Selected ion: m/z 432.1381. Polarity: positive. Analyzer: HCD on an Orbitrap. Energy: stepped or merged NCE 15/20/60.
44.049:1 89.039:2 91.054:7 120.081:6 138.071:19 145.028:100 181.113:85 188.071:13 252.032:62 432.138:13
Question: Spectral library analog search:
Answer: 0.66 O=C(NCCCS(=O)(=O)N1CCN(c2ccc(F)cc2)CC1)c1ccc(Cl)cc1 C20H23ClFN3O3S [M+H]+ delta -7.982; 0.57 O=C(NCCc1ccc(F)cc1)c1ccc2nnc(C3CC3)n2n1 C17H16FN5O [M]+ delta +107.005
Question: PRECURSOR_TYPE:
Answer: [M+H]+
Question: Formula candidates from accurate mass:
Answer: C17H27ClN5O2PS (-0.8 ppm), C13H23F6N3O4S (-1.2 ppm), C21H22FN3O4S (-1.6 ppm), C19H22ClN7OS (+3.1 ppm), C20H21N3O8 (-4.7 ppm); 107 CHNOPSFCl formulas within 5 ppm
Question: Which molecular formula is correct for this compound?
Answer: C21H22FN3O4S
Question: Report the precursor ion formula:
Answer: C21H23FN3O4S+
Question: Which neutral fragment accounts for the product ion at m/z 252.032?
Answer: C10H13FN2
Question: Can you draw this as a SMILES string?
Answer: O=C(NCCS(=O)(=O)N1CCN(c2ccccc2F)CC1)c1cc2ccccc2o1
